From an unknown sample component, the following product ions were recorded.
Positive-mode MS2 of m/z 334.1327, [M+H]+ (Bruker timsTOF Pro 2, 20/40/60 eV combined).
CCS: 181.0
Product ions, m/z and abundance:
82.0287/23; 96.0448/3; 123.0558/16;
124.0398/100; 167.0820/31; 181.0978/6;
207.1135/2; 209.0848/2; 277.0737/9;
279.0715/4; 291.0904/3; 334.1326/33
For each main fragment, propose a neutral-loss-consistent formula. 277.0737 C14H14ClN2O2+, 167.0820 C8H11N2O2+, 124.0398 C6H6NO2+, 123.0558 C6H7N2O+, 82.0287 C4H4NO+. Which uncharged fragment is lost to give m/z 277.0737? C3H7N. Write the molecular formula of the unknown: C17H20ClN3O2. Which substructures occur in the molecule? amide, aniline nitrogen, benzene ring, piperazine, aryl chloride. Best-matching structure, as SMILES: Cc1nc(C(=O)N2CCN(c3cccc(Cl)c3)CC2C)c(C)o1.
